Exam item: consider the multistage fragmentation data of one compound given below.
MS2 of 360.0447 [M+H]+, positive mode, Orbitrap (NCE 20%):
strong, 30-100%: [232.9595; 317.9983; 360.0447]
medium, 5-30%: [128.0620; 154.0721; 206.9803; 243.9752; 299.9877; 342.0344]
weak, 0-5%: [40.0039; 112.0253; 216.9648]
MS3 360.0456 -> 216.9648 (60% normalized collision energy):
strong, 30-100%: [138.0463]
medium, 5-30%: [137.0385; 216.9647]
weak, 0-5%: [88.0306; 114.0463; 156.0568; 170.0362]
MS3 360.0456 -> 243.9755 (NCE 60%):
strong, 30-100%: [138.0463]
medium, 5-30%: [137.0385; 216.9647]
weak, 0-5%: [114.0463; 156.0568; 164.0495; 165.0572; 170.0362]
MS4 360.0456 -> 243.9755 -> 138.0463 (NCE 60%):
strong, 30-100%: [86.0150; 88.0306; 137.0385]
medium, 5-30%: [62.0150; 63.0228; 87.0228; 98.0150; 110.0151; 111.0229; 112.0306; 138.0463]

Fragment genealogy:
C15H15BrN5O+ -(C4H9N5O)-> C11H6Br+
{"formula": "C15H14BrN5O", "smiles": "CCCn1nnc(NC(=O)c2cccc3c(Br)cccc23)n1"}
